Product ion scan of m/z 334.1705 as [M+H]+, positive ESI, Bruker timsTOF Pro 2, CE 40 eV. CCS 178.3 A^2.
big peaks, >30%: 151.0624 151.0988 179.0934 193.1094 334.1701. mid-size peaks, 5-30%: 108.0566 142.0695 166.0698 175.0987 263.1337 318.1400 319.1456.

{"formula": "C16H23N5OS", "smiles": "Cc1cc(N2CCOC(c3nc(C(C)(C)C)cs3)C2)nc(N)n1"}
